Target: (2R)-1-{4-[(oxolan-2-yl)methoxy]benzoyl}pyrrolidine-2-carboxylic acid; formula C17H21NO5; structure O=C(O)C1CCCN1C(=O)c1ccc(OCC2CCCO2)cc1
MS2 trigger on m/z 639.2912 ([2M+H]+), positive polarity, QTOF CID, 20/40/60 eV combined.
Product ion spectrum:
85.0647  6
121.0288  24
205.0865  100
320.1498  84
Ion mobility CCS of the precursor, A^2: 244.9
